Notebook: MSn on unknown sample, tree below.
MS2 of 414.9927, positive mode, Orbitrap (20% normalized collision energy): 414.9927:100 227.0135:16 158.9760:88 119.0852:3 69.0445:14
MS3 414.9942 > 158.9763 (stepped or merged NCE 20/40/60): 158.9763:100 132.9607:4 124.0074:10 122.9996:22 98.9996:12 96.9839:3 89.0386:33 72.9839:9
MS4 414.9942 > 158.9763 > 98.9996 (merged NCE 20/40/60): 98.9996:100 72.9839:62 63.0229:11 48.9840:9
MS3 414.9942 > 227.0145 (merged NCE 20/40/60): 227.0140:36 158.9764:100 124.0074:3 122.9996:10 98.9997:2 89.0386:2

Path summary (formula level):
C18H15Cl4N2O+ -(C11H10Cl2N2O)-> C7H5Cl2+ -(C2HCl)-> C5H4Cl+
C18H15Cl4N2O+ -(C8H6Cl2O)-> C10H9Cl2N2+
adduct: [M+H]+
formula: C18H14Cl4N2O
smiles: Clc1ccc(COC(Cn2ccnc2)c2ccc(Cl)cc2Cl)c(Cl)c1
name: Miconazole
